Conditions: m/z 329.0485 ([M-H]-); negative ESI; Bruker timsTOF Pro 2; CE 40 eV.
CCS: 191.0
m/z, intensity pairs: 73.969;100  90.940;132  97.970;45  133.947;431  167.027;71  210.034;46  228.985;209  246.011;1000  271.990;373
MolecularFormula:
C12H15ClN4O3S
Structure, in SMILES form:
O=C(NC1CC1)NC1CCN(C(=O)c2snc(O)c2Cl)C1
